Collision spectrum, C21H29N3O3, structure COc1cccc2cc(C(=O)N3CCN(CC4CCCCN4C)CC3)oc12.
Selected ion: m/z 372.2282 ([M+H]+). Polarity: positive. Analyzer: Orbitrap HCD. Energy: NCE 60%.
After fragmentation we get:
44.0494 [2%] [C2H6N+] 55.0540 [3%] [C4H7+] 58.0649 [43%] [C3H8N+] 70.0649 [7%] [C4H8N+] 81.0696 [3%] [C6H9+] 84.0805 [4%] [C5H10N+] 112.1117 [100%] [C7H14N+]
